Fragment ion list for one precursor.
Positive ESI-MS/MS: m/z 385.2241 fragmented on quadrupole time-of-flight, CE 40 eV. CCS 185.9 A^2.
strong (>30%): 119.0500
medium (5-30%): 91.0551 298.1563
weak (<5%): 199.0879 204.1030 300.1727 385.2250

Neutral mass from [M+H]+: 385.2241 - 1.0073 = 384.2168 Da.
Searched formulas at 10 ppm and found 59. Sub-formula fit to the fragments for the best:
C18H29FN4O4 -1.2 ppm, 100%
C21H28N4O3 +1.8 ppm, 100%
C19H33N2O4P -2.5 ppm, 100%
C16H29ClN8O +4.0 ppm, 100%
C15H29N8O2P +4.5 ppm, 100%
Tied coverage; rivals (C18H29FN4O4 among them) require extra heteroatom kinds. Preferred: C21H28N4O3, +1.8 ppm, RDBE 10.
Peak-by-peak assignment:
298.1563 C17H20N3O2+, loss of morpholine (C4H9NO)
119.0500 C8H7O+, loss of C13H22N4O2
91.0551 C7H7+, loss of C14H22N4O3; benzyl/tropylium
Substructure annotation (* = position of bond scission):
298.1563 *Cc1cccc(C(=O)N2CC(CO)C(c3cnn(C)c3)C2)c1
119.0500 *Cc1cccc(C(*)=O)c1
91.0551 *Cc1cccc(*)c1
The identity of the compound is Cn1cc(C2CN(C(=O)c3cccc(CN4CCOCC4)c3)CC2CO)cn1, formula C21H28N4O3.
Why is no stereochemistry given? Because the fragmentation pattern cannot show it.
